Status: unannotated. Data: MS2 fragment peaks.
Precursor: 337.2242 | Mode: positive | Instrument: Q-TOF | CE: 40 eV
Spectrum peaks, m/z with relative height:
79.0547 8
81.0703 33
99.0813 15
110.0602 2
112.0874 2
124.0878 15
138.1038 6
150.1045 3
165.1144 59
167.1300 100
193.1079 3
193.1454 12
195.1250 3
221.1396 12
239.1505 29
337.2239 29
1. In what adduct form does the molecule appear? [M+H]+
2. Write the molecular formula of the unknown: C17H28N4O3
3. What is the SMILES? CC(OCC1CCCCO1)C(=O)N1CCn2c(nnc2C(C)C)C1
